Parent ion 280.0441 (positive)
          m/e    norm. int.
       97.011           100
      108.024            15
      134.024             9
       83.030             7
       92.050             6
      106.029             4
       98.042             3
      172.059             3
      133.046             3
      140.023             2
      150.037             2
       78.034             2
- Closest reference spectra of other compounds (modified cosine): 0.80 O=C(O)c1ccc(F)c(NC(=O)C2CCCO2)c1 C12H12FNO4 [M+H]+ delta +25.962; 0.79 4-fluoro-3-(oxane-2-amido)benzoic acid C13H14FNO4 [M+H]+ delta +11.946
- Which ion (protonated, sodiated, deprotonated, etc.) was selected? [M+H]+
- Exact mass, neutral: 279.0365
- Formula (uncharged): C13H10FNO3S
- Which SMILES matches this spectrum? c1cc(CC(=O)Nc2ccc(F)c(C(=O)O)c2)cs1
- Which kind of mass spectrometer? Bruker timsTOF Pro 2
- Collision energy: 60 eV
- CCS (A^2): 164.0
